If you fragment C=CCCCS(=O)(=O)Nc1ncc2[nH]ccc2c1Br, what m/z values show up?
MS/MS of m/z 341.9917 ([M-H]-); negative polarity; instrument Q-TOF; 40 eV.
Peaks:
63.9617:0.04 [O2S-] 78.9190:0.50 [Br-] 129.0333:0.04 133.0325:0.22 [C5H9O2S-] 146.0344:0.03 208.9595:1.00
